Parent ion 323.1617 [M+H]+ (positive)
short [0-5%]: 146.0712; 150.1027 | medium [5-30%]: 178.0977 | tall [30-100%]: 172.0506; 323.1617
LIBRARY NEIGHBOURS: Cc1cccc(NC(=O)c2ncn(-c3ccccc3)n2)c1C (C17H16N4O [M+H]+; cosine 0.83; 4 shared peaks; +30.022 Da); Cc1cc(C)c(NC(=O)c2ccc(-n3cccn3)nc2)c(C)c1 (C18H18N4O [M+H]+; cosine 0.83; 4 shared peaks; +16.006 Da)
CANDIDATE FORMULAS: C17H18N6O (+0.7 ppm), C11H23ClF4N4 (-1.0 ppm), C14H27FN2OS2 (-1.4 ppm); 20 CHNOPSFCl formulas within 5 ppm
FORMULA: C17H18N6O
FRAGMENTS: 178.0977 C9H12N3O+; 172.0506 C9H6N3O+
SMILES: O=C(c1ccc(-n2cccn2)nc1)N1CCCC(c2ccn[nH]2)C1
INSTRUMENT: Orbitrap ID-X
COLLISION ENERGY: 20% (normalized)
